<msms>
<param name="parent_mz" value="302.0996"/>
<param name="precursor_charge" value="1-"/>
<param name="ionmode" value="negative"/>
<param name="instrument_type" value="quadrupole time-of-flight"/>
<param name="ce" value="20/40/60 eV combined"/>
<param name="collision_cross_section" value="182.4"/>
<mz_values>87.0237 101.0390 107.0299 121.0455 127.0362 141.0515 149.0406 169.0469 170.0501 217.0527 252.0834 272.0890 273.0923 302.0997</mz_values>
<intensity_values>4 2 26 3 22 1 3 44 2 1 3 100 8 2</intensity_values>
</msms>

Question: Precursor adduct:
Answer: [M-H]-
Question: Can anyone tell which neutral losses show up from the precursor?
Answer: CH2O (formaldehyde) to 272.0890
Question: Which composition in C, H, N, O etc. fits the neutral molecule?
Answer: C17H15F2NO2
Question: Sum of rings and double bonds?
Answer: 10
Question: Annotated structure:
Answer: C1OCC1(NC(=O)c1ccc(C(F)F)cc1)c1ccccc1
